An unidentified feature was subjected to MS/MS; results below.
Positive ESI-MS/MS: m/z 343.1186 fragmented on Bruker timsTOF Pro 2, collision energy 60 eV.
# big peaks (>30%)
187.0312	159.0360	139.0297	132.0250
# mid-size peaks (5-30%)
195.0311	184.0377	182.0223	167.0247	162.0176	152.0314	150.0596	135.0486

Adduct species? [M+H]+. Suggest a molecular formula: C15H14F4N4O. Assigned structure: O=C(NC1CCCC1)c1nnn(-c2ccccc2F)c1C(F)(F)F.
